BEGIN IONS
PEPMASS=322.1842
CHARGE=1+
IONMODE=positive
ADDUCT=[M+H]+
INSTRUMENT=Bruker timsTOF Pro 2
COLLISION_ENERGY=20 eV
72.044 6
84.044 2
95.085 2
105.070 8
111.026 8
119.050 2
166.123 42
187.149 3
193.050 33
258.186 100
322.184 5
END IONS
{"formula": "C18H27NO2S", "groups": "amide, benzene ring", "smiles": "Cc1ccccc1C1(CNC(=O)CCS(C)=O)CCCCC1"}
